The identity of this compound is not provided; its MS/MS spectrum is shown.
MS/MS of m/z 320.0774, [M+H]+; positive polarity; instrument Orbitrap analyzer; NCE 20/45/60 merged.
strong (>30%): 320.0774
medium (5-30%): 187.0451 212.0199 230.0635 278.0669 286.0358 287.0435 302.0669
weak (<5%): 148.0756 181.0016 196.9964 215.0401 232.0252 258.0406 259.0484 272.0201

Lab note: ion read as [M+H]+, so M = 320.0774 - 1.0073 = 319.0701 Da.
Even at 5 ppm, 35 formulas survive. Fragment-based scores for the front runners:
C10H16F3NO5S 0.0 ppm, 97%
C16H17NO2S2 +0.2 ppm, 100%
C7H19FN5O2PS2 -0.2 ppm, 92%
C8H19ClFN5OS2 -0.7 ppm, 85%
C12H13F3N3O2P +1.2 ppm, 87%
The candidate C16H17NO2S2 wins on explained fragment intensity; error +0.2 ppm, RDBE 9.
Product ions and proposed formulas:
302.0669 C16H16NOS2+, loss of water (H2O)
287.0435 C15H13NOS2+, loss of CH5O
286.0358 C15H12NOS2+, loss of CH6O
278.0669 C14H16NOS2+, loss of C2H2O
272.0201 C14H10NOS2+, loss of C2H8O
258.0406 C14H12NS2+, loss of C2H6O2
230.0635 C13H12NOS+, loss of C3H6OS
212.0199 C9H10NOS2+, loss of C7H8O
196.9964 C8H7NOS2+, loss of C8H11O
For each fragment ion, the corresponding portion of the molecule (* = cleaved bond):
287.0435 *c1ccc(-n2c(C)cc(SC)c(C(C)=O)c2=S)cc1
286.0358 *c1ccc(-n2c(C)cc(SC)c(C(C)=O)c2=S)cc1
278.0669 *c1c(SC)cc(C)n(-c2ccc(OC)cc2)c1=S
230.0635 *c1cc(C)n(-c2ccc(OC)cc2)c(=S)c1*
The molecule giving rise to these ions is COc1ccc(-n2c(C)cc(SC)c(C(C)=O)c2=S)cc1 (C16H17NO2S2).
